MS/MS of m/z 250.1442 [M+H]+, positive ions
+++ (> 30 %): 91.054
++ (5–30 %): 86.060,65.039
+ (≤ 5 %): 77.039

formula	C14H19NO3
rdbe	6
smiles	c1ccccc1CC(C)C(=O)NCCCC(=O)O
instrument	Bruker timsTOF Pro 2
collision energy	60 eV
ccs	154.6
